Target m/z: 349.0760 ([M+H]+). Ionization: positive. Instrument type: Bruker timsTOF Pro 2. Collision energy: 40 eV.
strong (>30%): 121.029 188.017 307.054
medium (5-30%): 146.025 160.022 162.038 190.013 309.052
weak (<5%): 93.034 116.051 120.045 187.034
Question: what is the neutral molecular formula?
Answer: C18H12N4O2S
Question: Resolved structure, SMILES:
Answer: O=C(Nc1ccc(-c2nnco2)cc1)c1csc(-c2ccccc2)n1
